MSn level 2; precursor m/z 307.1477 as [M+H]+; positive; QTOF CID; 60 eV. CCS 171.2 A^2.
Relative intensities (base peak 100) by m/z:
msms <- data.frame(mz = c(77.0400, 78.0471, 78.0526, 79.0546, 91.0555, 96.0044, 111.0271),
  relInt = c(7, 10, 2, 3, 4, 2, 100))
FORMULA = C16H22N2O2S
NAME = 1-[(5-methylthiophen-2-yl)methyl]-3-{4-oxaspiro[bicyclo[3.2.0]heptane-6,1'-cyclobutan]-7-yl}urea
SMILES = Cc1ccc(CNC(=O)NC2C3CCOC3C23CCC3)s1
